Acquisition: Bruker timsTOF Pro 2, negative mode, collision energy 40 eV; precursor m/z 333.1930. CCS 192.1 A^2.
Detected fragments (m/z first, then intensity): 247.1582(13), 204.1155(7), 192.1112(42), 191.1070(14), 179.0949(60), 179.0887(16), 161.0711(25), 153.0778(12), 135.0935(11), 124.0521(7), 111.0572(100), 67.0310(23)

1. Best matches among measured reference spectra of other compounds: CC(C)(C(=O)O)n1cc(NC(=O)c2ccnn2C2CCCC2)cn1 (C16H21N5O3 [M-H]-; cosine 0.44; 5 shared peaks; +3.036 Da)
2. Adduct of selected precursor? [M-H]-
3. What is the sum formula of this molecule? C17H26N4O3
4. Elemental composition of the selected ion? C17H25N4O3-
5. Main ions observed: 247.1582 C13H19N4O-, 204.1155 C11H14N3O-, 179.0949 C8H11N4O-, 135.0935 C8H11N2-, 124.0521 C5H6N3O-, 111.0572 C5H7N2O-, 67.0310 C3H3N2-
6. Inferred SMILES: CC(CC(=O)O)N1CCN(C(=O)c2ccnn2C2CCCC2)CC1
